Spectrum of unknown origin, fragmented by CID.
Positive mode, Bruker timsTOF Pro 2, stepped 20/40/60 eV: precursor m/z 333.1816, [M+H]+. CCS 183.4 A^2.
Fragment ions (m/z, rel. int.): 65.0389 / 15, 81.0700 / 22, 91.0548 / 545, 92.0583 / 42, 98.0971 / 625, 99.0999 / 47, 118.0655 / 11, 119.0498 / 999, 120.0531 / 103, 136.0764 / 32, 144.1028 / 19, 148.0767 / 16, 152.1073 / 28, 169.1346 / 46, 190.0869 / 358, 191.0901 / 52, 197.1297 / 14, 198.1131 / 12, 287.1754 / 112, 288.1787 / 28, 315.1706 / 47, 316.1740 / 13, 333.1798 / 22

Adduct [M+H]+ -> M = 333.1816 - 1.0073 = 332.1743 Da
At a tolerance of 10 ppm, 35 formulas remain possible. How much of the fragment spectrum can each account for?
C18H24N2O4 +2.2 ppm, 96%
C16H21FN6O -5.3 ppm, 92%
C11H21FN8O3 +6.8 ppm, 87%
Under C18H24N2O4, m/z 144.1028 reads as C7H14NO2+; under C16H21FN6O it has no valid formula.
Chosen: C18H24N2O4. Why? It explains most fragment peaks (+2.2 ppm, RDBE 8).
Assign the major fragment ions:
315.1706 C18H23N2O3+, loss of water (H2O)
287.1754 C17H23N2O2+, loss of formic acid (or H2O + CO) (CH2O2)
190.0869 C11H12NO2+, loss of C7H13NO2
169.1346 C9H17N2O+, loss of C9H8O3
136.0764 C8H10NO+, loss of C10H15NO3
119.0498 C8H7O+, loss of C10H18N2O3
98.0971 C6H12N+, loss of C12H13NO4
91.0548 C7H7+, loss of C11H18N2O4
Fragment-to-structure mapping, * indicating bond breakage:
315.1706 *C(=O)C1(NC(=O)CCNC(=O)c2ccccc2C)CCCCC1
287.1754 *C1(NC(=O)CCNC(=O)c2ccccc2C)CCCCC1
190.0869 *C(=O)CCNC(=O)c1ccccc1C
169.1346 *NCCC(=O)NC1(*)CCCCC1
We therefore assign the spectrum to Cc1ccccc1C(=O)NCCC(=O)NC1(C(=O)O)CCCCC1, a compound of formula C18H24N2O4.
